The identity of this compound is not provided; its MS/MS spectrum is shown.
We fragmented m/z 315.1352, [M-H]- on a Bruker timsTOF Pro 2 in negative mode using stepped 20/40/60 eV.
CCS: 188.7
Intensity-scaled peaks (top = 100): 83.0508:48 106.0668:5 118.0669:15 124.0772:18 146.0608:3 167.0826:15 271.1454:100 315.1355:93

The [M-H]- assignment implies a neutral mass of 315.1352 + 1.0073 = 316.1425 Da.
We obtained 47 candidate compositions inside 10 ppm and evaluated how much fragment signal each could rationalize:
C17H20N2O4 +0.5 ppm, 100%
C10H20N8O2S -1.6 ppm, 100%
C14H21FN2O5 -3.1 ppm, 100%
Tie-break: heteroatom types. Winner C17H20N2O4 (+0.5 ppm, RDBE 9); runner-up C10H20N8O2S needs more element kinds.
Given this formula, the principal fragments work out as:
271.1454 C16H19N2O2-, loss of carbon dioxide (CO2)
167.0826 C8H11N2O2-, loss of C9H8O2
124.0772 C7H10NO-, loss of C10H9NO3
118.0669 C8H8N-, loss of C9H11NO4
106.0668 C7H8N-, loss of C10H11NO4
Cleaved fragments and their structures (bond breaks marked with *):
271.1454 *c1ccc(CNC(=O)C(C)c2c(C)noc2C)cc1C
167.0826 *NC(=O)C(C)c1c(C)noc1C
124.0772 *C(C)c1c(C)noc1C
118.0669 *NCc1ccc(*)c(C)c1
Verdict: Cc1onc(C)c1C(C)C(=O)NCc1ccc(C(=O)O)c(C)c1 (formula C17H20N2O4).
